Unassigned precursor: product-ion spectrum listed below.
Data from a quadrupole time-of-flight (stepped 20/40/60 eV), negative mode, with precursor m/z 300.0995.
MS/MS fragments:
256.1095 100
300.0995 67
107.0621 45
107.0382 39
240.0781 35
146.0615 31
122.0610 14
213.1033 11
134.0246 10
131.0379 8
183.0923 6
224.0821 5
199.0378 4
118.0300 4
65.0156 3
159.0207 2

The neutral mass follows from [M-H]- as 300.0995 + 1.0073 = 301.1068 Da.
Of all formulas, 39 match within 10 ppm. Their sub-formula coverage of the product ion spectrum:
C15H15N3O4 +1.7 ppm, 100%
C12H16FN3O5 -2.1 ppm, 97%
C10H16ClN7O2 +4.6 ppm, 93%
C9H16N7O3P +5.2 ppm, 99%
C13H14F3N3O2 +9.8 ppm, 87%
The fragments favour C15H15N3O4 (+1.7 ppm; RDBE 10).
Working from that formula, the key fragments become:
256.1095 C14H14N3O2-, loss of carbon dioxide (CO2)
240.0781 C13H10N3O2-, loss of C2H4O2
224.0821 C13H10N3O-, loss of C2H4O3
134.0246 C7H4NO2-, loss of C8H10N2O2
131.0379 C8H5NO-, loss of C7H9N2O3
122.0610 C7H8NO-, loss of C8H6N2O3
118.0300 C7H4NO-, loss of C8H10N2O3
107.0621 C6H7N2-, loss of C9H7NO4
107.0382 C6H5NO-, loss of C9H9N2O3
Explained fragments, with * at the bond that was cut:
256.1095 *c1ccc(NC(=O)c2cc(C3CC3)[nH]n2)cc1OC
240.0781 *Oc1cc(NC(=O)c2cc(C3CC3)[nH]n2)ccc1*
224.0821 *c1ccc(NC(=O)c2cc(C3CC3)[nH]n2)cc1*
134.0246 *Nc1ccc(C(=O)O)c(*)c1
Our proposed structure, COc1cc(NC(=O)c2cc(C3CC3)[nH]n2)ccc1C(=O)O, matches the formula C15H15N3O4.
